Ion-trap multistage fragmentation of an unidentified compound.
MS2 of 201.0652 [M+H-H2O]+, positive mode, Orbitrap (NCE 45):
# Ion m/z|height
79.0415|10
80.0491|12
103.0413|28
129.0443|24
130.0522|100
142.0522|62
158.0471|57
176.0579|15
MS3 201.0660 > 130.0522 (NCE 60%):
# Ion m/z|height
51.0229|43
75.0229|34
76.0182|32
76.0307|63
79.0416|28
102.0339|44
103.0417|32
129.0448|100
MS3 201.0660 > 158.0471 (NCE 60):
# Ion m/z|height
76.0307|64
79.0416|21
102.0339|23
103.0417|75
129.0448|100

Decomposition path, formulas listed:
C11H9N2O2+ -(C3H3O2)-> C8H6N2+
C11H9N2O2+ -(C2H3O)-> C9H6N2O+
Formula	C11H10N2O3
Smiles	COc1cccc(-n2ccc(C(=O)O)n2)c1
